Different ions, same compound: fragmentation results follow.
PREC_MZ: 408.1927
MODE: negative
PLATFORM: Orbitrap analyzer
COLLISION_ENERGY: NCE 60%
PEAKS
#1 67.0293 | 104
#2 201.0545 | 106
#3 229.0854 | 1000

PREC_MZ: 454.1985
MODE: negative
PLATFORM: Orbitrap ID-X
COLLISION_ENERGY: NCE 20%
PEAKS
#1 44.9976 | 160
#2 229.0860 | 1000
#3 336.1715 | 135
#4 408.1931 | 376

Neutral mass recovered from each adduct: 409.2000 from 408.1927 as [M-H]-, 409.2003 from 454.1985 as [M+HCOO]-.
Formula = C23H27N3O4
Smiles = Cc1c(OC(C)C(=O)NCCCn2ccnc2)ccc2c3c(c(=O)oc12)CCCC3
Name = N-[3-(1H-imidazol-1-yl)propyl]-2-[(4-methyl-6-oxo-7,8,9,10-tetrahydro-6H-benzo[c]chromen-3-yl)oxy]propanamide
